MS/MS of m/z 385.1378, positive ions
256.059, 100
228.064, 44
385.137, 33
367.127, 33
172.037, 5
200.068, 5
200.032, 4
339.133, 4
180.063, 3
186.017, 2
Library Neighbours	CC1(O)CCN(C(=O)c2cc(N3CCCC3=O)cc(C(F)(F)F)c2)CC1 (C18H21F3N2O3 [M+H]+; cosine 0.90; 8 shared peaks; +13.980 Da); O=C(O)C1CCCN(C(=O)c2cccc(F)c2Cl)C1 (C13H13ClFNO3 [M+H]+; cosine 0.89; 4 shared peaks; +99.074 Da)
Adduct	[M+H]+
Candidate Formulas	C18H25ClF4S (+0.9 ppm), C18H19F3N2O4 (+2.2 ppm), C16H16F4N6O (-4.3 ppm), C26H18F2O (-5.3 ppm), C13H25F5N2OS2 (-6.0 ppm); 130 CHNOPSFCl formulas within 10 ppm
Formula	C18H19F3N2O4
Precursor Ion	C18H20F3N2O4+
Neutral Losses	H2O (water) to 367.127; CH2O2 (formic acid (or H2O + CO)) to 339.133
Smiles	O=C(O)C1CCCN(C(=O)c2cc(N3CCCC3=O)cc(C(F)(F)F)c2)C1
Instrument	Bruker timsTOF Pro 2
Collision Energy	stepped 20/40/60 eV
Ccs	186.4
